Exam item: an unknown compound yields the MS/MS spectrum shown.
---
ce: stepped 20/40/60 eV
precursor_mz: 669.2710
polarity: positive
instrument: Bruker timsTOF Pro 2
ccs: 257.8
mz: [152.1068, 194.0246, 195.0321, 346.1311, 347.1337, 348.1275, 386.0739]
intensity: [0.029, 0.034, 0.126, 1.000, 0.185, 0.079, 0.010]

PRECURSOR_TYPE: [2M+Na]+. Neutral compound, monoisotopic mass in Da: 323.1416. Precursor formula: C28H42N10NaO4S2+. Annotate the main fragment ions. 346.1311 C14H21N5NaO2S+, 195.0321 C5H8N4NaOS+. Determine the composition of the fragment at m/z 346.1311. C14H21N5NaO2S+. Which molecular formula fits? C14H21N5O2S. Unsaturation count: 7. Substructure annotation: amide; thioether. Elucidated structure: Cc1nnc(SC(C)c2ncc(C(C)(C)C)o2)n1CC(N)=O.
